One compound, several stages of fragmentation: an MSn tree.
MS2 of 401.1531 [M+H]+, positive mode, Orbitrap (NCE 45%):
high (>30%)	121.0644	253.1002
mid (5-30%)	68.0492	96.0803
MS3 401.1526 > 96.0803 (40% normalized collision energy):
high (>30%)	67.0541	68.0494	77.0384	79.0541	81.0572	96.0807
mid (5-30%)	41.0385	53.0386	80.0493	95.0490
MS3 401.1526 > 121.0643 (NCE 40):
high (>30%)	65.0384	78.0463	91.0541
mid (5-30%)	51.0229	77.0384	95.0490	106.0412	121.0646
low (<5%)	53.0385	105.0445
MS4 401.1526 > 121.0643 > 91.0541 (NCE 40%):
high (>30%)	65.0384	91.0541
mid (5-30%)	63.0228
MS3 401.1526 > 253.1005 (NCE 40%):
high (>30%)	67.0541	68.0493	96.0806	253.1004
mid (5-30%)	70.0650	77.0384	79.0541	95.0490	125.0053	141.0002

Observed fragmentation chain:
C21H25N2O4S+ -(C15H15NO4S)-> C6H10N+
C21H25N2O4S+ -(C13H16N2O3S)-> C8H9O+ -(CH2O)-> C7H7+
C21H25N2O4S+ -(C9H8O2)-> C12H17N2O2S+
Formula: C21H24N2O4S
Smiles: COc1cccc(CC(=O)N2CC3CC2CC3NS(=O)(=O)c2ccccc2)c1
